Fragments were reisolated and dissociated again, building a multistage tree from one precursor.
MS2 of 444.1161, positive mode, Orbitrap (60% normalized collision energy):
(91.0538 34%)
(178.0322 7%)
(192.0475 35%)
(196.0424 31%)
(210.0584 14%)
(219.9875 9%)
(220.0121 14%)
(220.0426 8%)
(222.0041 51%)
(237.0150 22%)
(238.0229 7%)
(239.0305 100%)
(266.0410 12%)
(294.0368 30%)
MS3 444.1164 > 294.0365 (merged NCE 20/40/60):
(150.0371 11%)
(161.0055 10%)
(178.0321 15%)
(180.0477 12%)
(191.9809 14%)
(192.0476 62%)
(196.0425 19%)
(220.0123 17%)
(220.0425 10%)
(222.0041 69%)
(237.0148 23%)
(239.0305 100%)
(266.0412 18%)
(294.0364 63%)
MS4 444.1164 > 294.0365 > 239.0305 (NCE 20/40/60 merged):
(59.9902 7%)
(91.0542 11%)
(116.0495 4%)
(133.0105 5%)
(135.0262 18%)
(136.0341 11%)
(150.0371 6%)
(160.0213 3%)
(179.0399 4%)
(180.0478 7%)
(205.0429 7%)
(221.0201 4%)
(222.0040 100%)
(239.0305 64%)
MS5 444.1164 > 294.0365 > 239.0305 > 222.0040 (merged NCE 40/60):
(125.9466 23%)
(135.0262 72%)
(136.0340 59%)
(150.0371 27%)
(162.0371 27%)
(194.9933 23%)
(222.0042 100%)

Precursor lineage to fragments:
C20H22N5O3S2+ -(C8H10N2O)-> C12H12N3O2S2+ -(C2HNO)-> C10H11N2OS2+ -(H3N)-> C10H8NOS2+
- Precursor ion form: [M+H]+
- Anyone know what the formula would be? C20H21N5O3S2
- Structure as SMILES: Nn1c(SCC(=O)NC(=O)NCc2ccccc2)nc2sc3c(c2c1=O)CCCC3
